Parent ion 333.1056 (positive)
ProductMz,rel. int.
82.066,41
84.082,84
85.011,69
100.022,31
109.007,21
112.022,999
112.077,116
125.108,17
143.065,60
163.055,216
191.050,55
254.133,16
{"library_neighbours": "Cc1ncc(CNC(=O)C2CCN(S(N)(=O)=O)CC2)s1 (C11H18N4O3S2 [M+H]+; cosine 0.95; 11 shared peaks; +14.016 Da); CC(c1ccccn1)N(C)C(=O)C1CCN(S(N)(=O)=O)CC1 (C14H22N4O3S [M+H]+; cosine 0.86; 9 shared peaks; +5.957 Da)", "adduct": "[M+H]+", "neutral_mass": "332.0977", "formula": "C12H20N4O3S2", "diagnostic_ions": "84.082 = tetrahydropyridinium (piperidine type)", "smiles": "Cc1ncsc1CN(C)C(=O)C1CCN(S(N)(=O)=O)CC1", "name": "N-methyl-N-[(4-methyl-1,3-thiazol-5-yl)methyl]-1-sulfamoylpiperidine-4-carboxamide", "instrument": "Bruker timsTOF Pro 2", "collision_energy": "40 eV", "ccs": "161.7"}
